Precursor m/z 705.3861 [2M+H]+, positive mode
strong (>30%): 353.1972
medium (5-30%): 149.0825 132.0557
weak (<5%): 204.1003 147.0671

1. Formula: C20H24N4O2
2. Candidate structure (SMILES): c1(C(C)(C)C)cccc(OC(C)C(=O)NCc2nnc3ccccn23)c1
3. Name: 2-(3-tert-butylphenoxy)-N-({[1,2,4]triazolo[4,3-a]pyridin-3-yl}methyl)propanamide
4. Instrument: Bruker timsTOF Pro 2
5. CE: stepped 20/40/60 eV
6. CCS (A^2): 264.1
